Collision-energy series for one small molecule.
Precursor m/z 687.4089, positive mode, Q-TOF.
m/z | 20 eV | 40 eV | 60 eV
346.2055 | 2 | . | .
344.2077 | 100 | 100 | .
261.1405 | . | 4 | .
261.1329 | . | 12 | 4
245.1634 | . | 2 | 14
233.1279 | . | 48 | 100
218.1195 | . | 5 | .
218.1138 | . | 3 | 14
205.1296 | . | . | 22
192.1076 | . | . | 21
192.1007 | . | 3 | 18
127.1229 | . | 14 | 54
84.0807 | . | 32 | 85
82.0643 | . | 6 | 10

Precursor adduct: [2M+H]+. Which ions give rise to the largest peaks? 344.2077 C18H26N5O2+; 84.0807 C5H10N+; 82.0643 C5H8N+. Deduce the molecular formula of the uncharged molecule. C18H25N5O2. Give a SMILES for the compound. CCOc1ccc(NC(=O)c2nnn(C3CCNCC3)c2C)cc1C.
